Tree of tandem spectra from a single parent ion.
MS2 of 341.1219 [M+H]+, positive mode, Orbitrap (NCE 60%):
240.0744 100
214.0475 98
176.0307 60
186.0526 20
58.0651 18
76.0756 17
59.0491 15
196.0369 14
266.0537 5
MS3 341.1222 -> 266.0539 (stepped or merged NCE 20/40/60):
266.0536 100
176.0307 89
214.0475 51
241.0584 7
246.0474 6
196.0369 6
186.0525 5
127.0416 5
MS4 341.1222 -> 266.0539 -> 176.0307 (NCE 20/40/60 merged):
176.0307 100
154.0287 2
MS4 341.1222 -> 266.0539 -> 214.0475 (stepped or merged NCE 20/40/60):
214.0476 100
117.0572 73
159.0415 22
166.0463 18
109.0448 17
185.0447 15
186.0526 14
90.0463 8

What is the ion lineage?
C15H16F3N4O2+ -(C3H9NO)-> C12H7F3N3O+ -(C2N2)-> C10H7F3NO+
FORMULA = C15H15F3N4O2
SMILES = CC(CO)NC(=O)Nc1cnc(-c2cccc(C(F)(F)F)c2)cn1
